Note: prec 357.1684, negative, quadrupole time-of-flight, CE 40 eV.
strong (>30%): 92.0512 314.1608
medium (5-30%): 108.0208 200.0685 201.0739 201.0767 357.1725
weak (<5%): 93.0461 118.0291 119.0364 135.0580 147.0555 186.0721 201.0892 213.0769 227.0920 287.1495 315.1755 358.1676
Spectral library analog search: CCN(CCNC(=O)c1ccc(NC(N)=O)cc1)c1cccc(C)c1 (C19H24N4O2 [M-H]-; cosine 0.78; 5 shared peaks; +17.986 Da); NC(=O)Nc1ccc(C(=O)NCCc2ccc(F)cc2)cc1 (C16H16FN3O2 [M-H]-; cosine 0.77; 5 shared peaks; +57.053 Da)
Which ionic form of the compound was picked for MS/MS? [M-H]-
Candidate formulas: C17H22N6O3 (+0.9 ppm), C11H23N10O2P (+3.8 ppm), C19H31ClO2S (+6.6 ppm), C11H27ClN6O5 (+7.1 ppm), C22H30S2 (-9.0 ppm); 65 CHNOPSFCl formulas within 10 ppm
Candidate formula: C17H22N6O3
Give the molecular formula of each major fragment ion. 314.1608 C16H20N5O2-; 227.0920 C12H11N4O-; 201.0767 C10H9N4O-; 135.0580 C7H7N2O-; 108.0208 C4H2N3O-; 92.0512 C6H6N-
Structural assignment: C(CN1CCOCC1)n1cc(NC(=O)c2ccc(NC(N)=O)cc2)cn1
